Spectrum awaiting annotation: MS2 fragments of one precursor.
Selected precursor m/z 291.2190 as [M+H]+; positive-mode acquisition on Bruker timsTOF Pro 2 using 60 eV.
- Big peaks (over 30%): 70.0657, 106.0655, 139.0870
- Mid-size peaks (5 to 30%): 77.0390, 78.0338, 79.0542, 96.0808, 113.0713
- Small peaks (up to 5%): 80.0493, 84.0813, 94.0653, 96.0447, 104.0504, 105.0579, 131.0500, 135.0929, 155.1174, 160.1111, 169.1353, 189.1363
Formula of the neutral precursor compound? C16H26N4O
Detected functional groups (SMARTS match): tertiary amine; urea; pyridine; piperidine
Structure, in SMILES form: CC(C)NC(=O)NC1CCN(CCc2ccncc2)CC1
